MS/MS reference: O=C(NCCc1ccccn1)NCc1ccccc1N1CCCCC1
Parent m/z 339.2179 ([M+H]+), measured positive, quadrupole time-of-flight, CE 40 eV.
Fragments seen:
[106.066, 0.06] C7H8N+,[118.066, 0.03] C8H8N+,[146.097, 0.08] C10H12N+,[149.071, 0.07] C8H9N2O+,[174.128, 1.00] C12H16N+,[217.134, 0.11] C13H17N2O+
